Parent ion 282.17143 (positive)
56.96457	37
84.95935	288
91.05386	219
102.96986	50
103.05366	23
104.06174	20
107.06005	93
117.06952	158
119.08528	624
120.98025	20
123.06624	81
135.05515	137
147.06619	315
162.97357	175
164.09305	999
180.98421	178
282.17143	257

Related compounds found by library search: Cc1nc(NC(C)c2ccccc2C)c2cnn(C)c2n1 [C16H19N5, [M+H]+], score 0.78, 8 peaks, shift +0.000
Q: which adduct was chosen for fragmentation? [M+H-H2O]+
Possible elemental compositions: C16H21N5O (+0.4 ppm), C13H22FN5O2 (-3.5 ppm), C11H21F4N5 (+4.7 ppm), C15H25NO5 (+4.8 ppm); 8 CHNOPSFCl formulas within 5 ppm
Write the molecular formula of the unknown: C16H21N5O
Product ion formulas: 164.09305 C7H10N5+; 147.06619 C7H7N4+; 91.05386 C7H7+
Suggested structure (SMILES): Cn1ccc(-c2[nH]ncc2C(=O)NC2CC23CCCCC3)n1
Which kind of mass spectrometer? Orbitrap ID-X
Which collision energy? stepped or merged NCE 20/30/60
